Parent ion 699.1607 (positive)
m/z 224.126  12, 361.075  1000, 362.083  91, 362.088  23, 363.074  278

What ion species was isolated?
[2M+Na]+
Top-ranked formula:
C16H19ClN2O2S
Instrument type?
Bruker timsTOF Pro 2
CE:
stepped 20/40/60 eV
CCS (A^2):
242.3
